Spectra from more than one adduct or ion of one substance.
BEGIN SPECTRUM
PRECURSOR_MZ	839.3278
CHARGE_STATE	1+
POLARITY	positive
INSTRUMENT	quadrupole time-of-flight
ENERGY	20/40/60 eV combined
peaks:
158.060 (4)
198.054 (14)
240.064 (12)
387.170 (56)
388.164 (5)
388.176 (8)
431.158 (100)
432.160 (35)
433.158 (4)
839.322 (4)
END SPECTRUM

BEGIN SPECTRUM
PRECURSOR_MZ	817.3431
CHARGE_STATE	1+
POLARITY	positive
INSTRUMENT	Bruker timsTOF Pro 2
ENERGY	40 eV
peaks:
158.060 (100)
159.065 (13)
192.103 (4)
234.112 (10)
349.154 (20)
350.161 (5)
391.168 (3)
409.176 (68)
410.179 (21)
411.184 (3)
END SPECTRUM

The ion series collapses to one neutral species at 408.1693 from 839.3278 as [2M+Na]+; 408.1679 from 817.3431 as [2M+H]+.
What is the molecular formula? C23H24N2O5
Product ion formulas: from the [2M+Na]+ precursor, 431.158 C23H24N2NaO5+, 240.064 C14H10NO3+, 198.054 C12H8NO2+, 158.060 C10H8NO+
Give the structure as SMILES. COc1cc2c(cc1OC)C(CC(=O)O)N(C(=O)c1cn(C)c3ccccc13)CC2
